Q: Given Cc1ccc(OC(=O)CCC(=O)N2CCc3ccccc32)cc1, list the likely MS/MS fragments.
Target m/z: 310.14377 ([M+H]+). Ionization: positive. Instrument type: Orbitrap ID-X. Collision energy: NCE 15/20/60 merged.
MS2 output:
strong (>30%): 146.05999 [C9H8NO+] 202.08651 [C12H12NO2+]
medium (5-30%): 55.01780 [C3H3O+] 118.06509 [C8H8N+] 120.08071 [C8H10N+] 174.09147 [C11H12NO+] 191.07057 [C11H11O3+]
weak (<5%): 128.04941 [C9H6N+] 132.08077 [C9H10N+] 146.09633 [C10H12N+] 156.08072 [C11H10N+] 310.14474 [C19H20NO3+]
